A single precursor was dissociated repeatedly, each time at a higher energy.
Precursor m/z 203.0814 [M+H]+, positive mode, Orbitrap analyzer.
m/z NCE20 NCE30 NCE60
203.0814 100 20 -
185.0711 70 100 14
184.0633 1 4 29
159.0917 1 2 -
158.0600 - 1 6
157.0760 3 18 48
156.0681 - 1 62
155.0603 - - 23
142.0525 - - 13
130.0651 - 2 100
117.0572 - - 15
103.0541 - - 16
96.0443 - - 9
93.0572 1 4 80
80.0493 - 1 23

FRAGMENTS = 185.0711 C11H9N2O+; 184.0633 C11H8N2O+; 157.0760 C10H9N2+; 156.0681 C10H8N2+; 155.0603 C10H7N2+; 93.0572 C6H7N+; 80.0493 C5H6N+
FORMULA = C11H10N2O2
SMILES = O=C(O)c1cccn1Cc1ccncc1
NAME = 1-(pyridin-4-ylmethyl)-1H-pyrrole-2-carboxylic acid
